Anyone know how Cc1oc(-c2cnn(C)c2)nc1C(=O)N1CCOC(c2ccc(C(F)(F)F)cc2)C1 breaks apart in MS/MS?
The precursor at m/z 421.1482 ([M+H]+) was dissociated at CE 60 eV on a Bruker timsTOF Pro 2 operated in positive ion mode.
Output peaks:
120.0561[100][C6H6N3+] 148.0511[26] 162.0667[16][C8H8N3O+] 190.0616[9][C9H8N3O2+] 93.0452[7][C5H5N2+]
